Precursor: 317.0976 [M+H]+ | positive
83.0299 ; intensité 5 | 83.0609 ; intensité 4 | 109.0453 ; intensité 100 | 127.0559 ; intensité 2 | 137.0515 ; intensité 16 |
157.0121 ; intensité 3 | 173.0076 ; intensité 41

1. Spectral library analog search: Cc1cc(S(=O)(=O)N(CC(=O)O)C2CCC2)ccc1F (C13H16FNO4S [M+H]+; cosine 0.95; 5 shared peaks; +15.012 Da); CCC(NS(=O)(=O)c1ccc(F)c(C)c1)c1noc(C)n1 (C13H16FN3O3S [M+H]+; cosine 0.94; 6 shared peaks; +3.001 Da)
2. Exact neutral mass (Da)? 316.0893
3. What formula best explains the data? C13H17FN2O4S
4. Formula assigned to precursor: C13H18FN2O4S+
5. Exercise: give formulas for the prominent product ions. 173.0076 C7H6FO2S+, 109.0453 C7H6F+, 83.0609 C4H7N2+
6. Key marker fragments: 109.0453 = fluorobenzyl
7. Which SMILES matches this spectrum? COCC(=O)NC1CN(S(=O)(=O)c2ccc(F)c(C)c2)C1
8. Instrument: Bruker timsTOF Pro 2
9. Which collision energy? 40 eV
10. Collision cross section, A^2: 168.4
